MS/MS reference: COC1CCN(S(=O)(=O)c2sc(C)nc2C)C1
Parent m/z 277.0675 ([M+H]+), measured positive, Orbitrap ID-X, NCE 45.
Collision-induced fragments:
Mass | Intensity | label
70.995 | 100 | 
113.029 | 66 | C5H7NS+
114.037 | 57 | C5H8NS+
112.021 | 44 | C5H6NS+
70.065 | 26 | C4H8N+
68.049 | 18 | C4H6N+
102.091 | 17 | C5H12NO+
175.984 | 17 | C5H6NO2S2+
73.010 | 14 | 
58.995 | 14 | 
72.003 | 14 | 
42.034 | 12 | C2H4N+
